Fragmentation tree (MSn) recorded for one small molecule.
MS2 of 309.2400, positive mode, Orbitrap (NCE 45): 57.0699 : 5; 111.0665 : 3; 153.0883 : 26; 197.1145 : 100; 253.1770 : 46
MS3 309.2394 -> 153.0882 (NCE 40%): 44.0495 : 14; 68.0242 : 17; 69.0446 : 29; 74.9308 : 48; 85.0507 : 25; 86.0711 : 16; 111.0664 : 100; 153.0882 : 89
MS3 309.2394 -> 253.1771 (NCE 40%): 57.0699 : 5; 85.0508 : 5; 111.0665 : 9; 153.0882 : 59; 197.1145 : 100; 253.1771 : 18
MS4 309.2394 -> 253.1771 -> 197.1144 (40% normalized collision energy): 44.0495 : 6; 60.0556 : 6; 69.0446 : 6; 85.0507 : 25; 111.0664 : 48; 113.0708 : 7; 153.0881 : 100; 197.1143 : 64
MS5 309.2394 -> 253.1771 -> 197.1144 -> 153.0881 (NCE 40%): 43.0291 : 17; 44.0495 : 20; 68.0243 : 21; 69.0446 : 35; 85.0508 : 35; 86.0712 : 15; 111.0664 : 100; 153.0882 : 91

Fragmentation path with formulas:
C15H29N6O+ -(C4H8)-> C11H21N6O+ -(C4H8)-> C7H13N6O+ -(C2H4O)-> C5H9N6+
Selected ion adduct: [M+H]+. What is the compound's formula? C15H28N6O. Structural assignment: CCC(C)Nc1nc(NC(C)(C)C)nc(N2CCOCC2)n1.
